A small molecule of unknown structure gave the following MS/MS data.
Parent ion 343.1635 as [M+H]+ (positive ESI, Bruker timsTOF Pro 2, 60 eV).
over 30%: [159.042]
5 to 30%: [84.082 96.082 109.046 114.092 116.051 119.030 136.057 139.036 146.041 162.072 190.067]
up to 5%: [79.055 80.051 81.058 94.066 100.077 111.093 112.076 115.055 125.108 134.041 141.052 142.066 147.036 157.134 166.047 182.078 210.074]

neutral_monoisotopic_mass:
342.1555
PRECURSOR_FORMULA:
C17H22F3N2O2+
Major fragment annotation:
190.067 C11H9FNO+; 159.042 C8H6F3+; 114.092 C6H12NO+; 96.082 C6H10N+; 84.082 C5H10N+
Calculated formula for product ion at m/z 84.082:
C5H10N+
Going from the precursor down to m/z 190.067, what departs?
C6H13F2NO
Which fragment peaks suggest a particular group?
84.082 = tetrahydropyridinium (piperidine type)
Give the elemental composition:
C17H21F3N2O2
Rings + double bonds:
7
Annotated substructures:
amide; tertiary amine; benzene ring; piperidine; morpholine; trifluoromethyl
Report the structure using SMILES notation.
CN1CCC2OCCN(C(=O)Cc3ccccc3C(F)(F)F)C2C1
